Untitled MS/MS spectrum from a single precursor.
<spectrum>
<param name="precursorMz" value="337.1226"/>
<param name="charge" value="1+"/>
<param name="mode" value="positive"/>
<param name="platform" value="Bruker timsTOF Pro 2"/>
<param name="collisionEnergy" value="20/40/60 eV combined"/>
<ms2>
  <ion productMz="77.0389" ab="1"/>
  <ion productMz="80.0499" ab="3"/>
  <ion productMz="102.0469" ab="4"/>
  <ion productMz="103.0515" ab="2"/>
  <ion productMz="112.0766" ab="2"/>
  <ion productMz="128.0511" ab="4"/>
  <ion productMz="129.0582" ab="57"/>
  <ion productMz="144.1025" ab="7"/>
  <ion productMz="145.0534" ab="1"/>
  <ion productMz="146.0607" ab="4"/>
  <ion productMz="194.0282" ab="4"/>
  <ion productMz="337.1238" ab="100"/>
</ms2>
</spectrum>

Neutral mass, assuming [M+H]+: 337.1226 - 1.0073 = 336.1153 Da.
Candidates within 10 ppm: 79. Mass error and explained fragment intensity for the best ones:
C15H18FN4O2P +0.5 ppm, 100%
C11H15F3N6O3 -1.3 ppm, 95%
C14H14F2N6O2 +2.1 ppm, 100%
C16H20N2O4S +2.8 ppm, 100%
The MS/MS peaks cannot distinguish C16H20N2O4S from C14H14F2N6O2. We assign C16H20N2O4S (+2.8 ppm error, RDBE 8).
Formulas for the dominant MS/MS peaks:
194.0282 C9H8NO2S+, loss of C7H13NO2
144.1025 C7H14NO2+, loss of C9H7NO2S
129.0582 C9H7N+, loss of C7H14NO4S
128.0511 C9H6N+, loss of C7H15NO4S
Substructure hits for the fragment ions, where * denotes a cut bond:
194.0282 *S(=O)(=O)c1cccc2ncccc12
144.1025 *N1CC(OC)CC1COC
129.0582 *c1cccc2ncccc12
128.0511 *c1cccc2ncccc12
So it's O=S(=O)(c1cccc2ncccc12)N1CC(OC)CC1COC, which fits C16H20N2O4S.
